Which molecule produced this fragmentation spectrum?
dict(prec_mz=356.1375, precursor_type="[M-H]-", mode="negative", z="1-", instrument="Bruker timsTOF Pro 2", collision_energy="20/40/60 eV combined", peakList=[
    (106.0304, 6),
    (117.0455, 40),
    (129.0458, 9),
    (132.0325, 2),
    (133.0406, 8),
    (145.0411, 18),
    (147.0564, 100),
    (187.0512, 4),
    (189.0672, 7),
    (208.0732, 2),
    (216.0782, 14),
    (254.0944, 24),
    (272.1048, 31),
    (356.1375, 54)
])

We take [M-H]-, so the intact neutral weighs 356.1375 + 1.0073 = 357.1448 Da.
10 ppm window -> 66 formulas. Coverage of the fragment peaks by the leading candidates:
C14H20FN5O5 -0.2 ppm, 100%
C15H24FN5S2 -2.6 ppm, 100%
C17H19N5O4 +3.0 ppm, 100%
Equal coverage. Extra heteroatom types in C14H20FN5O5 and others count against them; C17H19N5O4 stands (+3.0 ppm, RDBE 11).
Identify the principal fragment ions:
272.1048 C14H14N3O3-, loss of C3H4N2O
254.0944 C14H12N3O2-, loss of C3H6N2O2
216.0782 C11H10N3O2-, loss of C6H8N2O2
147.0564 C8H7N2O-, loss of C9H11N3O3
145.0411 C8H5N2O-, loss of C9H13N3O3
129.0458 C8H5N2-, loss of C9H13N3O4
117.0455 C7H5N2-, loss of C10H13N3O4
Substructure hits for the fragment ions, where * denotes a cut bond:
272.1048 *C1CC(O)CN1CC(=O)N1CC(=O)Nc2ccccc21
254.0944 *C1CC(*)N(CC(=O)N2CC(=O)Nc3ccccc32)C1
216.0782 *CN(*)CC(=O)N1CC(=O)Nc2ccccc21
147.0564 *N1CC(=O)Nc2ccccc21
Match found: C17H19N5O4 / Cc1noc(C2CC(O)CN2CC(=O)N2CC(=O)Nc3ccccc32)n1
